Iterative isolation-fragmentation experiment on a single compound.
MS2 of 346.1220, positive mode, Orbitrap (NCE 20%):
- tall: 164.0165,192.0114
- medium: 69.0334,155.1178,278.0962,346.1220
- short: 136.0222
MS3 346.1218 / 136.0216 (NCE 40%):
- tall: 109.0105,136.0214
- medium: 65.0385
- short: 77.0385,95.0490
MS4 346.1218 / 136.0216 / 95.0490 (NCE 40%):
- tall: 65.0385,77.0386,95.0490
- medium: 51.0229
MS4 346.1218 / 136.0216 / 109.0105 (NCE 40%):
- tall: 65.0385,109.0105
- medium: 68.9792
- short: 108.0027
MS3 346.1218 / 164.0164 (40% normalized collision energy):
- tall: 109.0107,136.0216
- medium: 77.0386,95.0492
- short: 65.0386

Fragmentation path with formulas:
C17H20N3O3S+, minus C10H14N2O3 gives C7H6NS+, minus CHN gives C6H5S+
C17H20N3O3S+, minus C9H14N2O2 gives C8H6NOS+
Adduct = [M+H]+
Formula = C17H19N3O3S
Smiles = O=C(Cn1c(=O)sc2ccccc21)N1CCN(C(=O)C2CC2)CC1
